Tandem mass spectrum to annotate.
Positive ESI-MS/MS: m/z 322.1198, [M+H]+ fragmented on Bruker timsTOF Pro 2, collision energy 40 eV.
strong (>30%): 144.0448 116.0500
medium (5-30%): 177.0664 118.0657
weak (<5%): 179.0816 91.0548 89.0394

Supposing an [M+H]+ ion, M works out to 322.1198 - 1.0073 = 321.1125 Da.
Tolerance 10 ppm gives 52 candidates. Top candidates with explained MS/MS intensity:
C15H16FN3O4 +0.1 ppm, 100%
C11H15N9OS +1.5 ppm, 100%
C18H15N3O3 +3.7 ppm, 100%
C13H16ClN7O +6.3 ppm, 100%
Fragment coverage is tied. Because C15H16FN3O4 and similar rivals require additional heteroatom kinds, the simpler C18H15N3O3 is chosen (+3.7 ppm; RDBE 13).
Explained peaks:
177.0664 C9H9N2O2+, loss of C9H7NO
144.0448 C9H6NO+, loss of C9H10N2O2
118.0657 C8H8N+, loss of C10H8N2O3
116.0500 C8H6N+, loss of C10H10N2O3
Result: N-(4-methyl-3-oxo-3,4-dihydro-2H-1,4-benzoxazin-6-yl)-1H-indole-5-carboxamide | C18H15N3O3 | C1Oc2ccc(NC(=O)c3ccc4[nH]ccc4c3)cc2N(C)C1=O
